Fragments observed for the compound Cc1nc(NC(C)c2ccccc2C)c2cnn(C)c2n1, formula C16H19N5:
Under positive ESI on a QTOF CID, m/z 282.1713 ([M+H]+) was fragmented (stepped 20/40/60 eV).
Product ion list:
+++ over 30%: 91.055, 119.086, 164.094. ++ 5 to 30%: 77.039, 103.055, 104.062, 117.070, 147.067, 282.172. + up to 5%: 93.070, 115.055, 120.056, 122.072, 123.067.
Ion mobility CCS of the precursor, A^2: 166.4
